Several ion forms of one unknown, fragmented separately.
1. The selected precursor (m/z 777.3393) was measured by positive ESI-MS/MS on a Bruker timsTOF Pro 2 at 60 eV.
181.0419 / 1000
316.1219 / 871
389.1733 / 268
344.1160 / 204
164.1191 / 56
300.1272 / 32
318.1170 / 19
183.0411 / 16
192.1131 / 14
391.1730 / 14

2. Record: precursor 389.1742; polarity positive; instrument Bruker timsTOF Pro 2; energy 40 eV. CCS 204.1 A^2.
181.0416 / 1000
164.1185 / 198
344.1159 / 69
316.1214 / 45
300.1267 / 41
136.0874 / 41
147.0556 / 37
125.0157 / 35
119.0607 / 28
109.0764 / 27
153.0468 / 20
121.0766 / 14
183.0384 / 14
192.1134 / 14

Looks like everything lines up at 388.1660 from 777.3393 as [2M+H]+, 388.1669 from 389.1742 as [M+H]+ neutral.
- Which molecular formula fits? C20H25ClN4O2
- What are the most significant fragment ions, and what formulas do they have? from the [2M+H]+ precursor, 344.1160 C18H19ClN3O2+, 316.1219 C17H19ClN3O+, 181.0419 C10H10ClO+, 164.1191 C9H14N3+
- What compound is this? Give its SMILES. CC(C)c1ccc(C(=O)N2CCc3c(cnn3C)C2C(=O)N(C)C)cc1Cl
